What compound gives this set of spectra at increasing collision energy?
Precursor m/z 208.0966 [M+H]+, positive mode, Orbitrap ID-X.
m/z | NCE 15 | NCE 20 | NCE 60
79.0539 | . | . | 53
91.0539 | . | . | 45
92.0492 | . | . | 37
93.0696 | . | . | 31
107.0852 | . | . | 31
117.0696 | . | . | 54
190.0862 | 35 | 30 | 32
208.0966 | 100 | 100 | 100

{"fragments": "190.0862 C11H12NO2+; 92.0492 C6H6N+", "formula": "C11H13NO3", "smiles": "O=C(O)c1cc2c([nH]c1=O)CCCCC2"}
